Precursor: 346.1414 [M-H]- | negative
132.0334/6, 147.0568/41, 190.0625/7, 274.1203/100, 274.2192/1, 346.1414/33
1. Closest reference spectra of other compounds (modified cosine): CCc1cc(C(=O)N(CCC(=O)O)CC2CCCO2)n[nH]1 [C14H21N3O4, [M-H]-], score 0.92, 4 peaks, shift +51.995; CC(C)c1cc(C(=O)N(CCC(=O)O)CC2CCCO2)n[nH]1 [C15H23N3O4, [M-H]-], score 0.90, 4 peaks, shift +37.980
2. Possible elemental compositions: C17H21N3O5 (+1.6 ppm), C18H17N7O (-2.3 ppm), C18H22FN3OS (+5.5 ppm); 62 CHNOPSFCl formulas within 10 ppm
3. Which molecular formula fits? C17H21N3O5
4. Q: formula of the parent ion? C17H20N3O5-
5. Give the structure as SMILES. Cn1c(=O)[nH]c2ccc(C(=O)N(CCC(=O)O)CC3CCCO3)cc21
6. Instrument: Bruker timsTOF Pro 2
7. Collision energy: 20/40/60 eV combined
8. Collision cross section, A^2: 183.6
